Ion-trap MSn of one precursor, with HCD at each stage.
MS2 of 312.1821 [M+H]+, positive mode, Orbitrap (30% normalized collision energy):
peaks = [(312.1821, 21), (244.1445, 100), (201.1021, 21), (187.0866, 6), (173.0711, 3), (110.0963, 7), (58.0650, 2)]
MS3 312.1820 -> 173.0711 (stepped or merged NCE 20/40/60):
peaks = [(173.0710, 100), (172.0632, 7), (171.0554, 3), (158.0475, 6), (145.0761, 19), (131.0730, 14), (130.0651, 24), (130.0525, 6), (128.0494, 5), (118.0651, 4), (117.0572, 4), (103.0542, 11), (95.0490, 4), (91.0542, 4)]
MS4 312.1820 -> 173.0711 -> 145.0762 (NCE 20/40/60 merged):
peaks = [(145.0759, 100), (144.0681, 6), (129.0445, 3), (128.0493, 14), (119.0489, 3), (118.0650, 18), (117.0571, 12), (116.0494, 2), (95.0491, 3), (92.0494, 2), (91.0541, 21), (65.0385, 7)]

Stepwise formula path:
C17H22N5O+ -(C7H13N3)-> C10H9N2O+ -(CO)-> C9H9N2+
FORMULA: C17H21N5O
SMILES: O=c1[nH]c2ccccc2n1C1CCN(CCn2cccn2)CC1
